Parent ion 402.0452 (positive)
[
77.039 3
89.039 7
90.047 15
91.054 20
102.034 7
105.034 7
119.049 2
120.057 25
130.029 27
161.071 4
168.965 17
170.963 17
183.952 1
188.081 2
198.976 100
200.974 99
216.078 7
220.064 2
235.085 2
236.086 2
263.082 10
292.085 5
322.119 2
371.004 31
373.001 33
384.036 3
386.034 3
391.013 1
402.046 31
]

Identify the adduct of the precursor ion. [M+H]+
Which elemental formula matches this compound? C18H16BrN3O3
Can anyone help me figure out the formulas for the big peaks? 371.004 C17H12BrN2O3+, 198.976 C8H8BrO+, 130.029 C8H4NO+
What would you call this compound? 3-[(2-bromo-5-methoxyphenyl)methyl]-N-methyl-4-oxo-3,4-dihydrophthalazine-1-carboxamide
Structural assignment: CNC(=O)c1nn(Cc2cc(OC)ccc2Br)c(=O)c2ccccc12
MS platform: Bruker timsTOF Pro 2
Collision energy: stepped 20/40/60 eV
Collision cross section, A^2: 181.2
